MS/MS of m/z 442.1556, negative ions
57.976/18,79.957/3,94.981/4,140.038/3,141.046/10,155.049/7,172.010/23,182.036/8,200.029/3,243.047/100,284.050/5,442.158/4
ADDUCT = [M-H]-
NEUTRAL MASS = 443.1627
FORMULA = C21H25N5O4S
SMILES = C1CN(C(=O)CSc2nc3c([nH]c4ccccc43)c(=O)n2CC)CCN1C(=O)OCC
INSTRUMENT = Orbitrap ID-X, MSn scans merged into one pseudo-MS2
COLLISION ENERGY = stepped or merged NCE 20/30/40/60
